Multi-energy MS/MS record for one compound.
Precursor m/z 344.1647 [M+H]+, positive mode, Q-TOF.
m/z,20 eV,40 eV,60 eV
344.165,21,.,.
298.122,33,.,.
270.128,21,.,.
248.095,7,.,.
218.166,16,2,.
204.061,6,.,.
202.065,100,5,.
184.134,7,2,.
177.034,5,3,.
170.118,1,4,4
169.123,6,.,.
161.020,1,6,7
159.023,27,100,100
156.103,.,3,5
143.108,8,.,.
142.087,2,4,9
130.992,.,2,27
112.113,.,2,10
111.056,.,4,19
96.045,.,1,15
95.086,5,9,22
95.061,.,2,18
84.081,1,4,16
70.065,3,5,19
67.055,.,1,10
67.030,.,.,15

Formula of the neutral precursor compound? C15H25N3O4S. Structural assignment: O=C(OCC)C1CCC(C)N(S(=O)(=O)c2cnn(CC)c2)C1C.
